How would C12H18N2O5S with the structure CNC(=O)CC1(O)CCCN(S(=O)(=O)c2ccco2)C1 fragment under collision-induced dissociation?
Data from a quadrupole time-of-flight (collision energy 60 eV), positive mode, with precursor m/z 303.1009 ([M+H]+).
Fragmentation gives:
130.9805 100
83.0132 71
96.0810 50
94.0655 37
80.0502 28
79.0549 14
77.0392 14
81.0699 14
CCS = 160.2
